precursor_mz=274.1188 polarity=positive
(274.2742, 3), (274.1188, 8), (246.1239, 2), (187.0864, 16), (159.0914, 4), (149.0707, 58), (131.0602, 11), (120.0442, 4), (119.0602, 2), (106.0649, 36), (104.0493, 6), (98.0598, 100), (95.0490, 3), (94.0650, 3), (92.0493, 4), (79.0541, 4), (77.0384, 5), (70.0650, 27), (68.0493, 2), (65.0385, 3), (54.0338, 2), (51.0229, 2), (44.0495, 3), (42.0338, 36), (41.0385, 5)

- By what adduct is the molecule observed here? [M+H]+
- What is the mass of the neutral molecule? 273.1113
- Which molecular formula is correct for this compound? C14H15N3O3
- What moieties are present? lactam, imide, aniline nitrogen, benzene ring
- Connectivity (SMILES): CN1C(=O)CCC(N2Cc3c(N)cccc3C2=O)C1=O
- Instrument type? Orbitrap ID-X, MSn scans merged into one pseudo-MS2
- CE: stepped or merged NCE 20/30/40/60
